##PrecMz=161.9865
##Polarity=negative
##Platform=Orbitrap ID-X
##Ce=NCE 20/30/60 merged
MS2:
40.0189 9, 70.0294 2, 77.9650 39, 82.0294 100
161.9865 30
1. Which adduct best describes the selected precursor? [M-H]-
2. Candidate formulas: C7H2ClN3 (+0.3 ppm), C4H5NO4S (-0.9 ppm)
3. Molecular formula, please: C4H5NO4S
4. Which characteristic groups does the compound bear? lactam, sulfonamide
5. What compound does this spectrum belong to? Acesulfame
6. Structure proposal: CC1=CC(=O)NS(=O)(=O)O1
